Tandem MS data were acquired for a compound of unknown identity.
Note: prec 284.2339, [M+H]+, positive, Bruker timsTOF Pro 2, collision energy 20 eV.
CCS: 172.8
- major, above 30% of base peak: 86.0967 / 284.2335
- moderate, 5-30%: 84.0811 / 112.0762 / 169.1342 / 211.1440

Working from [M+H]+: M = 284.2339 - 1.0073 = 283.2266 Da.
Within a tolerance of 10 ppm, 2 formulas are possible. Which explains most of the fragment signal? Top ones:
C15H29N3O2 +2.3 ppm, 100%
C8H26FN9O +7.7 ppm, 91%
Taking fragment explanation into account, C15H29N3O2 ranks highest (+2.3 ppm; RDBE 3).
How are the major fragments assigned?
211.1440 C11H19N2O2+, loss of C4H11N
169.1342 C9H17N2O+, loss of C6H13NO
112.0762 C6H10NO+, loss of C9H20N2O
86.0967 C5H12N+, loss of C10H18N2O2
84.0811 C5H10N+, loss of C10H20N2O2
Parts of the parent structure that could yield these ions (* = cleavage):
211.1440 *CC(=O)N1CC(C)N(CCOC)C(C)C1
169.1342 *N1CC(C)N(CCOC)C(C)C1
112.0762 *C(=O)CN(C)C1CC1
86.0967 *CN(C)C1CC1
Top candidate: 2-[cyclopropyl(methyl)amino]-1-[4-(2-methoxyethyl)-3,5-dimethylpiperazin-1-yl]ethan-1-one, C15H29N3O2, SMILES COCCN1C(C)CN(C(=O)CN(C)C2CC2)CC1C
